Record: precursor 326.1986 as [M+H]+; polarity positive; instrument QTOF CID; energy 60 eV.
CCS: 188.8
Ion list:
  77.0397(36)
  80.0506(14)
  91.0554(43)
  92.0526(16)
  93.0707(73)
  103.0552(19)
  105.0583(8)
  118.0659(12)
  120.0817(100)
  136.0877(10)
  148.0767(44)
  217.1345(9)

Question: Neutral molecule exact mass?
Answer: 325.1903
Question: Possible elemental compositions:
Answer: C15H32FNOS2 (+1.2 ppm), C14H31NO5S (-3.0 ppm), C18H23N5O (+3.3 ppm), C12H25F2N5O3 (-3.8 ppm); 19 CHNOPSFCl formulas within 10 ppm
Question: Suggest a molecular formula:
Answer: C18H23N5O
Question: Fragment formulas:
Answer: 148.0767 C9H10NO+, 136.0877 C7H10N3+, 120.0817 C8H10N+, 118.0659 C8H8N+, 103.0552 C8H7+, 91.0554 C7H7+, 80.0506 C5H6N+, 77.0397 C6H5+
Question: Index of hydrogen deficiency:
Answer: 10
Question: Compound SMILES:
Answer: CCc1ccc(C(=O)N2CCN(c3ccnc(C)n3)CC2)c(C)n1
